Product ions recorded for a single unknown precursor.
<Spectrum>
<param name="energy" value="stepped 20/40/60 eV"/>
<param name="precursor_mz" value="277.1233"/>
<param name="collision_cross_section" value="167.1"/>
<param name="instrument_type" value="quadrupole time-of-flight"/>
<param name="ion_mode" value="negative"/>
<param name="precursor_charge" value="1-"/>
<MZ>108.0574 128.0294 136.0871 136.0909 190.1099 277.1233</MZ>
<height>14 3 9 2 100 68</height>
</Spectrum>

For [M-H]- the neutral molecule weighs 277.1233 + 1.0073 = 278.1306.
Of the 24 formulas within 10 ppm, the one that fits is C12H18N6S (-2.8 ppm, RDBE 7).
Explaining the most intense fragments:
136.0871 C7H10N3-, loss of C5H7N3S
128.0294 C4H6N3S-, loss of C8H11N3
108.0574 C5H6N3-, loss of C7H11N3S
Fragmentation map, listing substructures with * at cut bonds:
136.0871 *Cc1nnc2n1CCCC2
128.0294 *Nc1nc(CC)ns1
Formula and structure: C12H18N6S; CCc1nsc(NCCc2nnc3n2CCCC3)n1
